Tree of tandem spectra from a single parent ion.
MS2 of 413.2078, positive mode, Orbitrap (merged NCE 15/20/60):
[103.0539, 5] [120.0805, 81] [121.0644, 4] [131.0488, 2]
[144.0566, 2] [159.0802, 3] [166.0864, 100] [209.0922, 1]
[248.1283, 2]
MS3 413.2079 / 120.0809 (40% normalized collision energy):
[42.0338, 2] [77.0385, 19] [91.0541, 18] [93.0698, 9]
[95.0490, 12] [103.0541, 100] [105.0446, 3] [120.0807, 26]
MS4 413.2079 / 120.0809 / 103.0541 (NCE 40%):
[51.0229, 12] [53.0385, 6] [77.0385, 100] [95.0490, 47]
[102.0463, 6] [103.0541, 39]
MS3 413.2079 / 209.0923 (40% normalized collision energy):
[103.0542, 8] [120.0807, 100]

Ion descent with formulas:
C23H29N2O5+, minus C15H19NO5 gives C8H10N+, minus H3N gives C8H7+
C23H29N2O5+, minus C13H16O2 gives C10H13N2O3+
Question: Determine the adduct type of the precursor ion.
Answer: [M+H]+
Question: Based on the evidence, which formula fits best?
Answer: C23H28N2O5
Question: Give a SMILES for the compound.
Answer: COc1ccc(C2(CNC(=O)NC(Cc3ccccc3)C(=O)O)CCOCC2)cc1
